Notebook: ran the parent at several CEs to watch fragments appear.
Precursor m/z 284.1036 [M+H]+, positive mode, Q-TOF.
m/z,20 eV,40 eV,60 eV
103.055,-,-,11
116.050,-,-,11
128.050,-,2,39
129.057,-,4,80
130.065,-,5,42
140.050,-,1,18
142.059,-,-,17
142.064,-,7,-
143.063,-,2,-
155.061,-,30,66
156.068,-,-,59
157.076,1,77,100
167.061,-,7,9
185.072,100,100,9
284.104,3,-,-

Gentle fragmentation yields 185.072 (C11H9N2O+) as the main ion, while stronger fragmentation makes 157.076 (C10H9N2+) the main ion.
Question: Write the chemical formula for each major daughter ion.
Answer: 185.072 C11H9N2O+; 157.076 C10H9N2+; 156.068 C10H8N2+; 155.061 C10H7N2+; 130.065 C9H8N+; 129.057 C9H7N+; 128.050 C9H6N+
Question: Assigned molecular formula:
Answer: C15H13N3O3
Question: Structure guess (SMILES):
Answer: c1ccc2cccnc2c1NC(=O)COc1cc(C)on1
